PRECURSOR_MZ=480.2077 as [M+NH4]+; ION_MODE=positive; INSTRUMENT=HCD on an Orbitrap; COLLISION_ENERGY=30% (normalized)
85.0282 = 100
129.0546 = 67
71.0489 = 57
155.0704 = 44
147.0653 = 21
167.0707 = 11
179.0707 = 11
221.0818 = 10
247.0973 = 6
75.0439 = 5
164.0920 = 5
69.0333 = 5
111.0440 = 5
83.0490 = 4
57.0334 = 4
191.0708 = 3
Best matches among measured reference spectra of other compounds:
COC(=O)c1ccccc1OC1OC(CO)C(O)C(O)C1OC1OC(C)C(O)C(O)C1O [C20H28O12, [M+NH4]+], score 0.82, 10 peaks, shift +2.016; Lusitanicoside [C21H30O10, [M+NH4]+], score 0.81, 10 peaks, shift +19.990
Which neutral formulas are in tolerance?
C20H30O12 (+0.3 ppm), C18H31F4N2O3PS (+2.1 ppm), C26H19FN8 (+4.8 ppm); 129 CHNOPSFCl formulas within 5 ppm
Which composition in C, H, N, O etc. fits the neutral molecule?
C20H30O12
Rings/DBs:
6
Molecule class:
Organooxygen compounds / Carbohydrates and carbohydrate conjugates
Q: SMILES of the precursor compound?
COc1ccc(OC2OC(COC3OC(C)C(O)C(O)C3O)C(O)C(O)C2O)cc1OC
